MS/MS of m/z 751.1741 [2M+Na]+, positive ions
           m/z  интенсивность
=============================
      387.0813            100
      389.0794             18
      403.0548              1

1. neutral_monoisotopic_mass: 364.0915
2. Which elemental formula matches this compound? C17H20N2O3S2
3. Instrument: Bruker timsTOF Pro 2
4. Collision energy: 20/40/60 eV combined
5. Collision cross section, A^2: 275.9
